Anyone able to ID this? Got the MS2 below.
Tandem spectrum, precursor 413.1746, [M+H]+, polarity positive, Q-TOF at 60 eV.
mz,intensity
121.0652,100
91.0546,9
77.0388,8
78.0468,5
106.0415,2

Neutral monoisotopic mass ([M+H]+): 413.1746 - 1.0073 = 412.1673 Da
My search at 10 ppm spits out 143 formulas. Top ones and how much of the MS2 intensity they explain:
C19H25F5O4 +0.1 ppm, 100%
C15H25ClN10S +0.1 ppm, 100%
C27H24O4 -0.3 ppm, 100%
C22H25ClN4O2 +1.7 ppm, 100%
C18H18F2N10 -2.6 ppm, 100%
The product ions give C22H25ClN4O2 and C27H24O4 the same support; formula: C22H25ClN4O2 (+1.7 ppm, RDBE 12).
Fragment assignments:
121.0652 C8H9O+, loss of C14H17ClN4O; methoxybenzyl
91.0546 C7H7+, loss of C15H19ClN4O2; benzyl/tropylium
78.0468 C6H6+, loss of C16H20ClN4O2
77.0388 C6H5+, loss of C16H21ClN4O2; phenyl
Fragment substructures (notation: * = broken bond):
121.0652 *Cc1ccc(OC)cc1
91.0546 *Cc1ccc(*)cc1
78.0468 *c1ccc(*)cc1
77.0388 *c1ccc(*)cc1
Output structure COc1ccc(CN2CCCN(Cc3cc(=O)n4cc(Cl)ccc4n3)CC2)cc1, formula C22H25ClN4O2.
